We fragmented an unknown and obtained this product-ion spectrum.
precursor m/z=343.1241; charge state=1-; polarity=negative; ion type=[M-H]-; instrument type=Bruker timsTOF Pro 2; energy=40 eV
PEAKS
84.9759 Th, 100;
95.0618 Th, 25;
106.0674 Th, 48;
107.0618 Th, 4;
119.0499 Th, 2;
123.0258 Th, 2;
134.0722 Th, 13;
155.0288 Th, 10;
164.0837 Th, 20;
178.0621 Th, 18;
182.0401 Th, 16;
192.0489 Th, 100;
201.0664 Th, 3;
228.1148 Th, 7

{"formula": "C17H20N4O2S", "name": "3-(1,3-dimethyl-1H-pyrazole-5-carbonyl)-N-(4-methylphenyl)-1,3-thiazolidine-4-carboxamide", "smiles": "Cc1ccc(NC(=O)C2CSCN2C(=O)c2cc(C)nn2C)cc1"}
